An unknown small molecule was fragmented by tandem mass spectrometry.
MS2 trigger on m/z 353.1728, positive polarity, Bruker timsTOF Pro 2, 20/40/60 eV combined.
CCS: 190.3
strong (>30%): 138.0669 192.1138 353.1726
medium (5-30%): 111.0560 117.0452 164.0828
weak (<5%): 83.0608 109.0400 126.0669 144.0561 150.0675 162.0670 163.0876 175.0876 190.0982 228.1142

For [M+H]+ the neutral molecule weighs 353.1728 - 1.0073 = 352.1655.
formula_candidates=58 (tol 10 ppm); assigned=C18H20N6O2; error=+2.1 ppm; rdbe=12
Annotated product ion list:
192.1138 C10H14N3O+, loss of C8H7N3O
164.0828 C8H10N3O+, loss of C10H11N3O
138.0669 C6H8N3O+, loss of C12H13N3O
126.0669 C5H8N3O+, loss of C13H13N3O
117.0452 C7H5N2+, loss of C11H16N4O2
111.0560 C5H7N2O+, loss of C13H14N4O
109.0400 C5H5N2O+, loss of C13H16N4O
What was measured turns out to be Cc1nc(C(=O)NC2CCN(c3nccn(C)c3=O)CC2)ccc1C#N, i.e. C18H20N6O2.
